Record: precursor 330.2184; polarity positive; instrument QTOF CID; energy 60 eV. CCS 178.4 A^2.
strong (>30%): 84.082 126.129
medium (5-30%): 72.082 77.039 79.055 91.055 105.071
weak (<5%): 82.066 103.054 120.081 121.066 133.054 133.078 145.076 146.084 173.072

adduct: [M+H]+
precursor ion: C19H28N3O2+
fragments: 126.129 C8H16N+; 105.071 C8H9+; 84.082 C5H10N+; 77.039 C6H5+; 72.082 C4H10N+
diagnostic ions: 77.039 = phenyl
formula: C19H27N3O2
groups: tertiary amine; benzene ring
smiles: Cc1cc(C)cc(OCc2noc(CN(C(C)C)C3CCC3)n2)c1
name: N-({3-[(3,5-dimethylphenoxy)methyl]-1,2,4-oxadiazol-5-yl}methyl)-N-(propan-2-yl)cyclobutanamine
